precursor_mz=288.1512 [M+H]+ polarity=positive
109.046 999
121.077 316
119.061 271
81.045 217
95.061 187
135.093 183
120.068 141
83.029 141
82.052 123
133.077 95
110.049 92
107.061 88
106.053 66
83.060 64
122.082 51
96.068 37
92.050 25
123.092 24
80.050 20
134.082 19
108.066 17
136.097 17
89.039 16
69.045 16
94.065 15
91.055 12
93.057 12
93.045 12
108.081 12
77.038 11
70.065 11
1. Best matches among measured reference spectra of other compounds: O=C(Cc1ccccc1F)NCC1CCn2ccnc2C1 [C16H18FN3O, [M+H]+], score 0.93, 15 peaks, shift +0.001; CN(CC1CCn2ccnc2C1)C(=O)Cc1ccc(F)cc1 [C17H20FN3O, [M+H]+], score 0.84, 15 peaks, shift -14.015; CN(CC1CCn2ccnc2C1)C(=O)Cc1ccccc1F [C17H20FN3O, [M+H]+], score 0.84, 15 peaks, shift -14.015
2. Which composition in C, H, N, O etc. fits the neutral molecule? C16H18FN3O
3. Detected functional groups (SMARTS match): amide; benzene ring; imidazole; aryl fluoride
4. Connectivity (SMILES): O=C(Cc1ccccc1F)NCC1CCc2nccn2C1
5. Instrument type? Bruker timsTOF Pro 2
6. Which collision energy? 60 eV
7. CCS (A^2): 162.8
